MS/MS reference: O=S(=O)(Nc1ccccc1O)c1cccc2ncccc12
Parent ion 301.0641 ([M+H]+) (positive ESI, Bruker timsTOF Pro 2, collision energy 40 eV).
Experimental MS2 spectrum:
m/z:
109.0523 129.0576 194.0274
Relative:
6 100 13
assignment:
[C6H7NO+] [C9H7N+] [C9H8NO2S+]
Ion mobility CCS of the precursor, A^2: 163.2
